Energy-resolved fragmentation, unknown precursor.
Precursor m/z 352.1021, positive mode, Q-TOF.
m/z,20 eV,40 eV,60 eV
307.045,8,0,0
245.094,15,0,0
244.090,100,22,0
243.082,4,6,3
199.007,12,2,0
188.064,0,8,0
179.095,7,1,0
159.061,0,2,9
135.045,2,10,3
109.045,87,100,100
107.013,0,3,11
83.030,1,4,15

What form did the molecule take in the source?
[M+H]+
What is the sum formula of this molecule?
C17H18FNO4S
Deduced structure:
CCN(Cc1cccc(F)c1)S(=O)(=O)c1ccc2c(c1)OCCO2
